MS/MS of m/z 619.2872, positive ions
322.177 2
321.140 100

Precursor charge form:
[2M+Na]+
Elemental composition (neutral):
C15H20F2N2O2
Which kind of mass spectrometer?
Bruker timsTOF Pro 2
Energy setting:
40 eV
Collision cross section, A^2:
241.7
